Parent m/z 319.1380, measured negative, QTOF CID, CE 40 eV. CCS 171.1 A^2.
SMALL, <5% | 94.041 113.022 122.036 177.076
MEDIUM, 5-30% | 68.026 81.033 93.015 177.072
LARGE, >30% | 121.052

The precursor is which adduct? [M-H]-
Neutral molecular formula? C16H18F2N4O
Which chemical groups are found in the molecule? amide, benzene ring, aryl fluoride
Please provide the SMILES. C(=O)(CCc1nnc[nH]1)NC1(c2ccc(F)cc2F)CCCC1
